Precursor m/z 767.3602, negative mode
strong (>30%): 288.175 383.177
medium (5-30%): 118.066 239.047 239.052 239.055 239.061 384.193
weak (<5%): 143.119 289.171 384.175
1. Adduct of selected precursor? [2M-H]-
2. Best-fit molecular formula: C17H28N4O4S
3. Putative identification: N-tert-butyl-2-{methyl[({4-[(methylsulfamoyl)methyl]phenyl}methyl)carbamoyl]amino}acetamide
4. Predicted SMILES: CNS(=O)(=O)Cc1ccc(CNC(=O)N(C)CC(=O)NC(C)(C)C)cc1
5. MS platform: Bruker timsTOF Pro 2
6. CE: 40 eV
7. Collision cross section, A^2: 266.8
